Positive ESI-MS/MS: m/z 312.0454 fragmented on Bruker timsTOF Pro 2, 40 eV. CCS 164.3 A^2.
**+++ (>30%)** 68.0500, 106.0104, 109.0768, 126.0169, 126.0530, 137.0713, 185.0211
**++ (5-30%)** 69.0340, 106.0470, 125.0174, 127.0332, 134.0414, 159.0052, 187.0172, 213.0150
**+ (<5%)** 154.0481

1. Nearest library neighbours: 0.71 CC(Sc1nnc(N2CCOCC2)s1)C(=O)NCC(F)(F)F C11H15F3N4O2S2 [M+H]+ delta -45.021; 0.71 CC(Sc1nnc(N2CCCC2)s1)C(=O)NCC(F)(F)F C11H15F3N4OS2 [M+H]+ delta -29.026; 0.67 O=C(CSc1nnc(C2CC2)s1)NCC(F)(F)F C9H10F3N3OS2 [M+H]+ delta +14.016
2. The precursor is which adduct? [M+H]+
3. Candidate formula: C10H12F3N3OS2
4. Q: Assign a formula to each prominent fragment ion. 126.0530 C4H7F3N+, 126.0169 C3H3F3NO+, 106.0104 C3H2F2NO+, 69.0340 C4H5O+, 68.0500 C4H6N+
5. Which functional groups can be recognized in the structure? amide, thioether, trifluoromethyl
6. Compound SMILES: s1c(SC(C)C(=O)NCC(F)(F)F)nnc1C1CC1
7. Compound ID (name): 2-[(5-cyclopropyl-1,3,4-thiadiazol-2-yl)sulfanyl]-N-(2,2,2-trifluoroethyl)propanamide
